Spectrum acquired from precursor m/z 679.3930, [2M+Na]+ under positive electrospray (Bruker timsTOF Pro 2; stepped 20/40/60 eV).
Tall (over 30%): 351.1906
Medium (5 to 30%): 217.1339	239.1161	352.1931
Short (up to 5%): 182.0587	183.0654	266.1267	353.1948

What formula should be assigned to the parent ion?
C34H48N12NaO2+
Annotate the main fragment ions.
351.1906 C17H24N6NaO+; 239.1161 C13H16N2NaO+; 217.1339 C13H17N2O+
Suggest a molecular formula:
C17H24N6O
What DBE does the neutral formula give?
9
Elucidated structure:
CCCn1nnnc1CN(CC)C1CCN(c2ccccc2)C1=O
